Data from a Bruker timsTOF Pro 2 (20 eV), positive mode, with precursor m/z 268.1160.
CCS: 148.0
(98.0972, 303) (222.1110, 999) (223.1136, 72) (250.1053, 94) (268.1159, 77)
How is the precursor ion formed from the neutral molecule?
[M+H]+
Monoisotopic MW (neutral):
267.1082
Empirical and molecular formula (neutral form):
C11H16F3NO3
What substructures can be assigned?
carboxylic acid, amide, piperidine, trifluoromethyl
Structure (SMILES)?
CC1(C(=O)O)CCCN(C(=O)CCC(F)(F)F)C1
Name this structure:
3-methyl-1-(4,4,4-trifluorobutanoyl)piperidine-3-carboxylic acid
